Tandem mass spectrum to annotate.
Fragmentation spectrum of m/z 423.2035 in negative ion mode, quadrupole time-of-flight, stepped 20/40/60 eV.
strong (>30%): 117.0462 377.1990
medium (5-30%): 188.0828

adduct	[M+HCOO]-
neutral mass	378.2056
fragments	377.1990 C22H25N4O2-; 188.0828 C10H10N3O-; 117.0462 C7H5N2-
neutral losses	CH2O2 (formic acid from the adduct) to 377.1990
formula	C22H26N4O2
smiles	n1cn(CCC(=O)NCc2ccccc2CN2CCOCC2)c2ccccc12
